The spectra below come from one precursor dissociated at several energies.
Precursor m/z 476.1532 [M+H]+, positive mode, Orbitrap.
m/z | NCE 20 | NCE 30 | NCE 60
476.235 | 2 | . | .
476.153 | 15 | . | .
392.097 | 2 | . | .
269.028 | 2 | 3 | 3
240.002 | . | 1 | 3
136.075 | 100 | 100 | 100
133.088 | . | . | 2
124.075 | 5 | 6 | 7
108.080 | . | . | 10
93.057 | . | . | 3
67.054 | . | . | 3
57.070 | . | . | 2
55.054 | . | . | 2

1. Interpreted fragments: 136.075 C8H10NO+
2. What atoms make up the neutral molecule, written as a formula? C23H30BrN3O3
3. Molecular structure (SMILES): CCN(c1cc(Br)cc(C(=O)NCc2c(C)cc(C)[nH]c2=O)c1C)C1CCOCC1
